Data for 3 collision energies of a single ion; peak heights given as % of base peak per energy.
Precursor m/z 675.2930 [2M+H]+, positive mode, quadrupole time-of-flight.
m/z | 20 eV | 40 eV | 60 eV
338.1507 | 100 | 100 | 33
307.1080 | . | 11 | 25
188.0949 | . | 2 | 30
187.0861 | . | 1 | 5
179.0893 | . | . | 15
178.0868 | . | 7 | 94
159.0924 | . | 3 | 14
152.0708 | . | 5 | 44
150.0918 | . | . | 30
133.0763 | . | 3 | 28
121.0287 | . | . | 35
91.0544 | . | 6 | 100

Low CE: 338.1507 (C19H20N3O3+) most intense. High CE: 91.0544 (C7H7+) most intense.
- Which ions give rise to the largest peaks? 338.1507 C19H20N3O3+, 307.1080 C18H15N2O3+, 178.0868 C10H12NO2+, 159.0924 C10H11N2+, 152.0708 C8H10NO2+, 150.0918 C9H12NO+, 133.0763 C8H9N2+, 121.0287 C7H5O2+
- Formula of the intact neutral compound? C19H19N3O3
- Molecular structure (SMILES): CNC(=O)c1ccc(OC(C)c2nc(Cc3ccccc3)no2)cc1
